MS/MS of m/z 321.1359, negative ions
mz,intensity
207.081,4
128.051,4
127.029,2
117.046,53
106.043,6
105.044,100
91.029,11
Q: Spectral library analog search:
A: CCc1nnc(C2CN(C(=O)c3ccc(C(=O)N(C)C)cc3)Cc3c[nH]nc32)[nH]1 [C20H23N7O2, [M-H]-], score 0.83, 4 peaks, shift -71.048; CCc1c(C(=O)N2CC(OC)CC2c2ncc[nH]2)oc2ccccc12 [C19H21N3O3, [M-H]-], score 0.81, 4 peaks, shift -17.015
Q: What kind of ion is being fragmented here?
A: [M-H]-
Q: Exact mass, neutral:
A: 322.1430
Q: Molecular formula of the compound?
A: C18H18N4O2
Q: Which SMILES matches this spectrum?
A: COC1CC(c2ncc[nH]2)N(C(=O)c2ccc3ncccc3c2)C1
Q: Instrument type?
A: Bruker timsTOF Pro 2
Q: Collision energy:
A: 60 eV
Q: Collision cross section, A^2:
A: 176.6
